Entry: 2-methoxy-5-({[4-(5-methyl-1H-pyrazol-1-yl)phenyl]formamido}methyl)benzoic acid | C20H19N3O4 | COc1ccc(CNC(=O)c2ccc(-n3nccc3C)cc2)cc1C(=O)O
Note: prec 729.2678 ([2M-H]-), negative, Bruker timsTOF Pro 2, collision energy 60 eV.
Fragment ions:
over 30%: m/z 249.104, 279.115
5 to 30%: m/z 200.083
